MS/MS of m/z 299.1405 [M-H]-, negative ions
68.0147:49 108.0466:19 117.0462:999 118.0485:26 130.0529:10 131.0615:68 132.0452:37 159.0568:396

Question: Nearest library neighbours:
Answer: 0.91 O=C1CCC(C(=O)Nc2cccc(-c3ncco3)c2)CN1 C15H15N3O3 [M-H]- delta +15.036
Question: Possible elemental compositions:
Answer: C8H22FN6O3P (+0.9 ppm), C17H20N2O3 (+1.3 ppm), C10H26ClN4O2P (-1.4 ppm), C14H24ClF3O (+3.3 ppm); 33 CHNOPSFCl formulas within 10 ppm
Question: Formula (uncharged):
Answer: C17H20N2O3
Question: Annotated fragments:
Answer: 159.0568 C9H7N2O-; 131.0615 C8H7N2-; 68.0147 C3H2NO-
Question: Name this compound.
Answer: 2-(1-hydroxycyclohexyl)-N-[3-(1,3-oxazol-2-yl)phenyl]acetamide
Question: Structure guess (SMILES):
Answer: c1cc(NC(=O)CC2(O)CCCCC2)cc(-c2ncco2)c1
Question: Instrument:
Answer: Bruker timsTOF Pro 2
Question: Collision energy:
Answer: 60 eV
Question: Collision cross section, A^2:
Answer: 177.4
